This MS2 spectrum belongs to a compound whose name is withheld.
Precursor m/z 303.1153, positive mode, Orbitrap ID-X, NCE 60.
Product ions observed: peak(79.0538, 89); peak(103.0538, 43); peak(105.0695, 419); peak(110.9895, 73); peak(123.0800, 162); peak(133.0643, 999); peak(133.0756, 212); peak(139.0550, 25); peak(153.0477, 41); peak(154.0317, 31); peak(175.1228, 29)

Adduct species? [M+H]+. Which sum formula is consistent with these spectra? C16H18N2O2S. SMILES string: Cc1ccc(C(=O)NCCNC(=O)c2cccs2)cc1C.
